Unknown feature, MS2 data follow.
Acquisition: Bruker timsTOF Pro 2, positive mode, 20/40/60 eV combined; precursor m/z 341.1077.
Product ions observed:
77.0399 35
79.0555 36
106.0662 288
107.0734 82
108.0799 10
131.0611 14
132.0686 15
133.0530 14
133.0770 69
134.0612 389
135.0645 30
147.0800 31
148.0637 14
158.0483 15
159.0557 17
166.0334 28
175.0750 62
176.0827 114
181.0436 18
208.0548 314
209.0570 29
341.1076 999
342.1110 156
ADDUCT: [M+H]+
FORMULA: C17H16N4O2S
RDBE: 12
GROUPS: amide, methoxy, benzene ring, pyridine
SMILES: COc1cccc(-c2nsc(NC(=O)c3ccc(C)nc3C)n2)c1
NAME: N-[3-(3-methoxyphenyl)-1,2,4-thiadiazol-5-yl]-2,6-dimethylpyridine-3-carboxamide
